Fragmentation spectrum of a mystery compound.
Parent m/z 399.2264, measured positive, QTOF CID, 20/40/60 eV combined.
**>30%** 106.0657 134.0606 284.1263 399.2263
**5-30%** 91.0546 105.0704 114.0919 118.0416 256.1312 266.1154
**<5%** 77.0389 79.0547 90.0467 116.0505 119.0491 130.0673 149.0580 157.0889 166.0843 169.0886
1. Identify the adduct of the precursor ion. [M+H]+
2. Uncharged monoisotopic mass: 398.2181
3. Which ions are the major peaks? 284.1263 C15H17F3NO+; 256.1312 C14H17F3N+; 134.0606 C8H8NO+; 106.0657 C7H8N+; 91.0546 C7H7+
4. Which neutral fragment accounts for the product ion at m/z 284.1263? C6H13NO
5. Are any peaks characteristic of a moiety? 91.0546 = benzyl/tropylium
6. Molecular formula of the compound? C21H29F3N2O2
7. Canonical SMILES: CC1CN(Cc2ccc(C(=O)NC3CCCCC3C(F)(F)F)cc2)CC(C)O1
